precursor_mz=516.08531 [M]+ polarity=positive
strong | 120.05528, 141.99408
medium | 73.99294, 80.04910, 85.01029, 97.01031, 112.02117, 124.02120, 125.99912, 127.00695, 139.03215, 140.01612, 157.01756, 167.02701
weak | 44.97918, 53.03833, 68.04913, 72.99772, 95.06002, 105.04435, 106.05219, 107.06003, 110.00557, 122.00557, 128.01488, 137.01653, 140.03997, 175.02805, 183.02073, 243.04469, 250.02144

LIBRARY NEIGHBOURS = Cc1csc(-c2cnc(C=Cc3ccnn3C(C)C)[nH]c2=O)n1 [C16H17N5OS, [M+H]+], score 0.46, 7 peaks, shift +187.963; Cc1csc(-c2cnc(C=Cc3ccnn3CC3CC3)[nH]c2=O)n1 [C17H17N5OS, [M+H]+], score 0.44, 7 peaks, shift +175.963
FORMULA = C19H18N9O5S2+
FRAGMENTS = 157.01756 C4H5N4OS+, 120.05528 C6H6N3+, 112.02117 C5H6NS+
CLASS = Beta lactams
NAME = Cefozopran
SMILES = CON=C(C(=O)NC1C(=O)N2C(C(=O)O)=C(C[n+]3ccn4ncccc43)CSC12)c1nsc(N)n1
INSTRUMENT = Orbitrap ID-X
COLLISION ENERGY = NCE 60%
